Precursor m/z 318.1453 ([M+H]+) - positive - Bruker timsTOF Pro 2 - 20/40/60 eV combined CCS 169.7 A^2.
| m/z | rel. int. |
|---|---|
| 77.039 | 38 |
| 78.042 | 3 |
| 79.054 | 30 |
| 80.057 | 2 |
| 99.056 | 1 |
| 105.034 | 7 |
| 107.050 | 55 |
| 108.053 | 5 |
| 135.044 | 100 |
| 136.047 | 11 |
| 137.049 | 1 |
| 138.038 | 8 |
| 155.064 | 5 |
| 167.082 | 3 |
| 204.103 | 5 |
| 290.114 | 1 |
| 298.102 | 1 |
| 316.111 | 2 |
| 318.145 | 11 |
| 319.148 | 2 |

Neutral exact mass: 317.1376. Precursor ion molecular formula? C16H20N3O4+. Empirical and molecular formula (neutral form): C16H19N3O4. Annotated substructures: amide; furan; pyrazole. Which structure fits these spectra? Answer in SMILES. Cn1cc(OC2COCC2NC(=O)c2ccoc2C2CC2)cn1.
